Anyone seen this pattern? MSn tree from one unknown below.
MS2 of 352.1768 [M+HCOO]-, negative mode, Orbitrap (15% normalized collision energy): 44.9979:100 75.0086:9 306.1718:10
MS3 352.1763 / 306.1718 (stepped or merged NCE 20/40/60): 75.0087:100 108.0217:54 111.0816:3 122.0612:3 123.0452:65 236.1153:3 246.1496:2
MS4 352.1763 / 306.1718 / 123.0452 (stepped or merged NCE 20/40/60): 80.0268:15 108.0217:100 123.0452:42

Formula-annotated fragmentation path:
C18H26NO6-, minus CH2O2 gives C17H24NO4-, minus C10H17NO2 gives C7H7O2-
1. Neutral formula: C17H25NO4
2. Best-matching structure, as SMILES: COc1cccc(OCC(=O)NCC(O)C2CCCCC2)c1
